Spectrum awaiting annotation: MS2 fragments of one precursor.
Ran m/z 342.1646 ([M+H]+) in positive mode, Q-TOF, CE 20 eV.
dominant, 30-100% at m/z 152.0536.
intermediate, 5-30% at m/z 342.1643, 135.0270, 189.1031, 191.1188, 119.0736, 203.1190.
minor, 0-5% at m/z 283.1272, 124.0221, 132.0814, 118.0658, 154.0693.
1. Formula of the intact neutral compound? C19H23N3OS
2. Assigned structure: CNC(=O)C1Cc2ccccc2CN1Cc1cnc(C2CCC2)s1
